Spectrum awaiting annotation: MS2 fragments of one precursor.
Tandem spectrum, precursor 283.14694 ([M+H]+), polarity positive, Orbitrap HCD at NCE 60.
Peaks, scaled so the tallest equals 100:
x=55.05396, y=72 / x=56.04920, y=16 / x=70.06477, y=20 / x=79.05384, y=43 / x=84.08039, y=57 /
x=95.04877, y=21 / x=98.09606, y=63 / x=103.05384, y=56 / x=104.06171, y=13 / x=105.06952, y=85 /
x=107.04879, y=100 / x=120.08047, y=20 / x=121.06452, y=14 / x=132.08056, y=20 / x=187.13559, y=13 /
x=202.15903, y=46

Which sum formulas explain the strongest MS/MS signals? 105.06952 C8H9+; 98.09606 C6H12N+; 55.05396 C4H7+. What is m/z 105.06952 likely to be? C8H9+. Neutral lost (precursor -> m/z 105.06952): C6H14N2O2S. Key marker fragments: 84.08039 = tetrahydropyridinium (piperidine type). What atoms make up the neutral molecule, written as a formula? C14H22N2O2S. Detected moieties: primary amine; sulfonamide; benzene ring; piperidine. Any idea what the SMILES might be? CC1CCCCN1S(=O)(=O)c1ccc(CCN)cc1.
